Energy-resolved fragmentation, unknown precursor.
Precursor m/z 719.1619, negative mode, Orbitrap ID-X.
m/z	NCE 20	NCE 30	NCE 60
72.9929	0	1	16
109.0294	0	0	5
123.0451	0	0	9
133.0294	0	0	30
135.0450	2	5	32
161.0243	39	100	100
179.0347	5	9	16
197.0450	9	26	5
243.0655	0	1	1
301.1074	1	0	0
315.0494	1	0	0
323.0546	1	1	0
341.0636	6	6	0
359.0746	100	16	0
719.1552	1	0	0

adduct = [M-H]-
fragments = 197.0450 C9H9O5-, 179.0347 C9H7O4-, 161.0243 C9H5O3-, 135.0450 C8H7O2-, 133.0294 C8H5O2-, 72.9929 C2HO3-
formula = C36H32O16
class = Cyclobutane lignans
smiles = O=C(O)C(Cc1ccc(O)c(O)c1)OC(=O)C1C(C(=O)OC(Cc2ccc(O)c(O)c2)C(=O)O)C(c2ccc(O)c(O)c2)C1c1ccc(O)c(O)c1
name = Sagerinic acid
reported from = Salvia officinalis
